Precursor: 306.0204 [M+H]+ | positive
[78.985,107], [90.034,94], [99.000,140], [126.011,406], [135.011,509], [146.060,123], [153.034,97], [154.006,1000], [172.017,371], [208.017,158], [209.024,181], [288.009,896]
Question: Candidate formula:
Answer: C11H12ClNO5S
Question: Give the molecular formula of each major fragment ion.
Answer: 288.009 C11H11ClNO4S+; 209.024 C10H8ClNO2+; 208.017 C10H7ClNO2+; 172.017 C7H7ClNO2+; 154.006 C7H5ClNO+; 146.060 C9H8NO+; 135.011 C4H7O3S+; 126.011 C6H5ClN+
Question: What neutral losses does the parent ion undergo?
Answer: H2O (water) to 288.009
Question: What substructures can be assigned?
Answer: carboxylic acid, amide, sulfone, benzene ring, aryl chloride
Question: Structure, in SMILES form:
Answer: c1(NC(=O)C(C)S(C)(=O)=O)cc(Cl)cc(C(=O)O)c1
Question: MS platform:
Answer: Bruker timsTOF Pro 2
Question: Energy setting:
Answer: stepped 20/40/60 eV
Question: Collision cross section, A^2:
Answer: 171.0
